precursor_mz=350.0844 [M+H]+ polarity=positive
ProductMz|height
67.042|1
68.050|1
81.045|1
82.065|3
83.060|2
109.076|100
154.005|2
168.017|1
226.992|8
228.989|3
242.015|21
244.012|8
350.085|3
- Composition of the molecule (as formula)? C15H16ClN5OS
- Candidate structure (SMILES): COc1ccc(Cl)cc1-c1nnc(SCCc2ccnn2C)[nH]1
- Which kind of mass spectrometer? Bruker timsTOF Pro 2
- Which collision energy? 20/40/60 eV combined
- Collision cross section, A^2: 176.8
